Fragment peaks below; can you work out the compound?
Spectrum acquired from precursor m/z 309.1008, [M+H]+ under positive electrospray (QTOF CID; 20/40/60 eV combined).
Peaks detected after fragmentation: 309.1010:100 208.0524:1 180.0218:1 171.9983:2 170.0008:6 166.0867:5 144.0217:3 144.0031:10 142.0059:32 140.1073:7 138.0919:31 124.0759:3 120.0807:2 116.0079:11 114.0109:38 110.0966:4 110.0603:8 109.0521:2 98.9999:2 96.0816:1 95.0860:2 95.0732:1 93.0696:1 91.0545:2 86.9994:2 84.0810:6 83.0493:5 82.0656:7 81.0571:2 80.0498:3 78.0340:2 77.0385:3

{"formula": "C15H17ClN2O3", "smiles": "CCc1noc(CC)c1CC(=O)Nc1cccc(Cl)c1O"}
